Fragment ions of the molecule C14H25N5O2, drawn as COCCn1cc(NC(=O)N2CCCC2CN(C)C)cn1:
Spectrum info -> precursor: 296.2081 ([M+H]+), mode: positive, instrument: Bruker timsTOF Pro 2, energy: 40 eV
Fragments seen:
strong [above 30% of base peak]	84.0812
medium [5-30%]	129.1390; 251.1511
weak [below 5%]	168.0773
Collision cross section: 175.8
